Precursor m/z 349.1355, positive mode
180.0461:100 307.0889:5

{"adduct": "[M+H]+", "neutral_mass": "348.1285", "formula": "C18H18F2N2O3", "neutral_losses": "C3H6 (propene) to 307.0889", "smiles": "CC(=O)Nc1cc(C(=O)Nc2cc(F)ccc2OC(C)C)ccc1F", "instrument": "Bruker timsTOF Pro 2", "collision_energy": "20 eV", "ccs": "180.9"}
